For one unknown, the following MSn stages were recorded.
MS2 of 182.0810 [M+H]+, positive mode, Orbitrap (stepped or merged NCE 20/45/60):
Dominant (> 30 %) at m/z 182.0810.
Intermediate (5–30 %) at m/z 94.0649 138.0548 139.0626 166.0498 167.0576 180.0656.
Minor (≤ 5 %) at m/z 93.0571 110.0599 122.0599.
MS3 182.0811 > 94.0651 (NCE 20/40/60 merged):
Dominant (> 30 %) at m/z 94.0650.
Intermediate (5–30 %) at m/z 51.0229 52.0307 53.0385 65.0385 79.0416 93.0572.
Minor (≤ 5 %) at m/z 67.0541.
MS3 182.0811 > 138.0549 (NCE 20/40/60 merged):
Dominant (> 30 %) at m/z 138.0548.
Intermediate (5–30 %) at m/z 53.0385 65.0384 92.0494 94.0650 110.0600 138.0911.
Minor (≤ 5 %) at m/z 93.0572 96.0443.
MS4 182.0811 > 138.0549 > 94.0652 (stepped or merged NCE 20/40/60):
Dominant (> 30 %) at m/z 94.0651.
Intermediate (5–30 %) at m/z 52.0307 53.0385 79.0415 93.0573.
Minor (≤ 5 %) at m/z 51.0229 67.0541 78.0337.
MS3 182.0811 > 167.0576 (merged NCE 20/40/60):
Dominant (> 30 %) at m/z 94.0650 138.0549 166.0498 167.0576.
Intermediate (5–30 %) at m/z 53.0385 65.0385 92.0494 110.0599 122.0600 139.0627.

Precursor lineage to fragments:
C9H12NO3+ -(C3H4O3)-> C6H8N+
C9H12NO3+ -(C2H4O)-> C7H8NO2+ -(CO2)-> C6H8N+
C9H12NO3+ -(CH3)-> C8H9NO3+
State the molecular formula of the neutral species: C9H11NO3. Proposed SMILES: CCc1cc(C(=O)O)cn(C)c1=O.
